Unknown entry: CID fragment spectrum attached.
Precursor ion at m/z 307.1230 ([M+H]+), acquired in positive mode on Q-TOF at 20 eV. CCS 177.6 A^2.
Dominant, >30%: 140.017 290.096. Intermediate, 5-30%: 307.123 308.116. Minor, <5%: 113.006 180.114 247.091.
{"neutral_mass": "306.1150", "precursor_ion": "C14H19N4O2S+", "fragments": "290.096 C14H16N3O2S+; 140.017 C6H6NOS+; 113.006 C5H5OS+", "neutral_losses": "H3N (ammonia) to 290.096", "formula": "C14H18N4O2S", "rdbe": "8", "groups": "amide; thiophene", "smiles": "NC(=O)c1csc(CNc2nnc(CC3CCCC3)o2)c1"}
